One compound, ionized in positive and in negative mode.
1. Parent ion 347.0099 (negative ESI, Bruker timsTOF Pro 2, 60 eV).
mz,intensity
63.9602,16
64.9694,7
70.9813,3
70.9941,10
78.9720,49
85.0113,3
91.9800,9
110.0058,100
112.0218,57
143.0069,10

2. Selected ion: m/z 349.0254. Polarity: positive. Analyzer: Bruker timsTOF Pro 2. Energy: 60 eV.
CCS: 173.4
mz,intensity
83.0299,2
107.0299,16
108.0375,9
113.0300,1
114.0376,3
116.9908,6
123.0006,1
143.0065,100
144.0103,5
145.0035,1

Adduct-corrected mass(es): 348.0172 from 347.0099 as [M-H]-, 348.0181 from 349.0254 as [M+H]+.
formula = C13H14ClFN2O2S2
fragments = from the [M-H]- precursor, 143.0069 C7H5ClF-, 112.0218 C5H6NS-, 91.9800 CH2NO2S-, 64.9694 HO2S-
smiles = Clc1cc(CS(=O)(=O)NCCc2ncc(C)s2)ccc1F
